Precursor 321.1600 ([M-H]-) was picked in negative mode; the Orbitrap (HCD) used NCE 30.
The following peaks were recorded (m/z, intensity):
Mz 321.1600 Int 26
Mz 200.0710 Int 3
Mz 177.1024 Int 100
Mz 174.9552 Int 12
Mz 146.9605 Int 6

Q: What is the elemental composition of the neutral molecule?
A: C20H22N2O2
Q: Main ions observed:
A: 200.0710 C12H10NO2-, 177.1024 C10H13N2O-
Q: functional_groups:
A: amide, lactam, benzene ring
Q: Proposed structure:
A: Cc1ccc(NC(=O)CN2CC(c3ccccc3)CC2=O)cc1C
